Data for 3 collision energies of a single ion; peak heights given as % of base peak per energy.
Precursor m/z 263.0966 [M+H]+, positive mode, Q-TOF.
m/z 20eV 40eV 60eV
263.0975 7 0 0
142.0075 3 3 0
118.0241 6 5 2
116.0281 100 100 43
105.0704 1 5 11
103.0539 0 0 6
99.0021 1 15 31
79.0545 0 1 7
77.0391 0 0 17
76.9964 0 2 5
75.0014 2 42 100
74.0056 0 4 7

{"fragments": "116.0281 C3H6N3S+; 105.0704 C8H9+; 99.0021 C3H3N2S+; 77.0391 C6H5+", "formula": "C12H14N4OS", "smiles": "Cc1nnc(NC(=O)NCCc2ccccc2)s1", "name": "3-(5-methyl-1,3,4-thiadiazol-2-yl)-1-(2-phenylethyl)urea"}
